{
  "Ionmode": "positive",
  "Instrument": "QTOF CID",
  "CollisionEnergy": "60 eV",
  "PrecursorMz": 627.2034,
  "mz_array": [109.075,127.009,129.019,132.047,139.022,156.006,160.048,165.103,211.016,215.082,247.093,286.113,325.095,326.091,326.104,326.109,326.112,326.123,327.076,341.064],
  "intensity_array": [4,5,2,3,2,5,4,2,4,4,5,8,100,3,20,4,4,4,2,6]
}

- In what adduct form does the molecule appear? [2M+Na]+
- Based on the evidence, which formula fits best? C16H15FN2O3
- Peak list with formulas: 109.075 C6H9N2+
- Can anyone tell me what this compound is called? 2-fluoro-4-hydroxy-N-(3-propanamidophenyl)benzamide
- Which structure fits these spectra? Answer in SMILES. CCC(=O)Nc1cccc(NC(=O)c2ccc(O)cc2F)c1
